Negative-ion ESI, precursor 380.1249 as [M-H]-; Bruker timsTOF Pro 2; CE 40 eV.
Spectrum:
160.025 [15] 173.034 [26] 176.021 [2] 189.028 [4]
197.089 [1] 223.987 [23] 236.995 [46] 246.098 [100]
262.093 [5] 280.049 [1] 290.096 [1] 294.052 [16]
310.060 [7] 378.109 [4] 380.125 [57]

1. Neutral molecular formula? C15H22F3N3O3S
2. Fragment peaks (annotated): 236.995 C7H4F3N2O2S-; 223.987 C6H3F3N2O2S-; 173.034 C7H4F3N2-
3. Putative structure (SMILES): CC(C)(CO)CNc1ncc(S(=O)(=O)N2CCCC2)cc1C(F)(F)F
